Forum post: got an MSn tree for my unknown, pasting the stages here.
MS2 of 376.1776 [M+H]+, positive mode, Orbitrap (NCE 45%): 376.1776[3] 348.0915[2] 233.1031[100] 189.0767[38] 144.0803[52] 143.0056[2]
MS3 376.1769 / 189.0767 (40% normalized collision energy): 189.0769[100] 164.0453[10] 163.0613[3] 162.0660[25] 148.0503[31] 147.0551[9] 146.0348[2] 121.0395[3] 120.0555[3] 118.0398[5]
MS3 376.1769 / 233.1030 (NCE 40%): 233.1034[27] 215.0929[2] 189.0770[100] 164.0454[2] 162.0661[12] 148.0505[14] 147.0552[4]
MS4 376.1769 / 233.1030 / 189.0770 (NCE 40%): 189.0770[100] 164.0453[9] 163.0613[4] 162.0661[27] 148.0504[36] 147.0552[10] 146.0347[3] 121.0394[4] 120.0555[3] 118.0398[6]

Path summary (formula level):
C21H22N5O2+, minus C12H13NO gives C9H9N4O+
C21H22N5O2+, minus C10H9N gives C11H13N4O2+, minus C2H4O gives C9H9N4O+
Formula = C21H21N5O2
Smiles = O=c1c2cnc(N3CCOCC3)nc2ccn1CCc1c[nH]c2ccccc12
